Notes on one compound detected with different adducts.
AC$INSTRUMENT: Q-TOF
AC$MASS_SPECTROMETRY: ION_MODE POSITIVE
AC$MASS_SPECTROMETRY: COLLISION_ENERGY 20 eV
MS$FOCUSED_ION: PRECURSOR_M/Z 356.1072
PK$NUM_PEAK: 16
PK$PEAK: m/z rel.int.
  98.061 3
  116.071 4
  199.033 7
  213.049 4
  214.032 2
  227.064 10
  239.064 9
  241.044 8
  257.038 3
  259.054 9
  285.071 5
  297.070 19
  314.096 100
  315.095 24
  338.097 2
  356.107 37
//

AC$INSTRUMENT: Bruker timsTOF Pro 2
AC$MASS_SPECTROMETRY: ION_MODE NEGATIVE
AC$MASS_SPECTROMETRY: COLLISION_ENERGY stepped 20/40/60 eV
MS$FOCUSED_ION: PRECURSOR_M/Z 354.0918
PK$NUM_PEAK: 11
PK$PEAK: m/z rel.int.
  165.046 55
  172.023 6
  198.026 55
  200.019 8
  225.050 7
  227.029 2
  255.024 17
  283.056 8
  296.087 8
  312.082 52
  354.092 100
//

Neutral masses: 355.0999 from 356.1072 as [M+H]+, 355.0991 from 354.0918 as [M-H]-.
- Neutral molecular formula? C18H17N3O3S
- Which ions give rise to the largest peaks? from the [M+H]+ precursor, 314.096 C16H16N3O2S+; 297.070 C16H13N2O2S+; 259.054 C13H11N2O2S+; 239.064 C14H11N2S+; 227.064 C13H11N2S+
- Annotation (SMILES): CC(=O)N1CC(OCC(=O)Nc2sc(-c3ccccc3)cc2C#N)C1
- Identity: 2-[(1-acetylazetidin-3-yl)oxy]-N-(3-cyano-5-phenylthiophen-2-yl)acetamide
